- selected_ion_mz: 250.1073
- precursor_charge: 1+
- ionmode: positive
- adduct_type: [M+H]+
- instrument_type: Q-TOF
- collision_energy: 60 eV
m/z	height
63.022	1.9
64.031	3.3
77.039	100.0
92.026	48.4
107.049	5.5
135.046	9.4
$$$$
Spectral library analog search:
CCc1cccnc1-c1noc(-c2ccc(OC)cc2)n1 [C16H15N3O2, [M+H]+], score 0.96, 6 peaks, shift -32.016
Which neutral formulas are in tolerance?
C13H15NO4 (-0.3 ppm), C8H16ClN5O2 (+3.1 ppm), C8H15F4NO3 (+4.9 ppm), C10H16FNO5 (-4.9 ppm), C11H20FNS2 (-8.4 ppm); 10 CHNOPSFCl formulas within 10 ppm
What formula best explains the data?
C13H15NO4
For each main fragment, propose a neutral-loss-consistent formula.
107.049 C7H7O+; 92.026 C6H4O+; 77.039 C6H5+; 64.031 C5H4+
Do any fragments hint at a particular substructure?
77.039 = phenyl
Suggested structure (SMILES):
c1cc(OC)ccc1C(=O)N1CCCC1C(=O)O
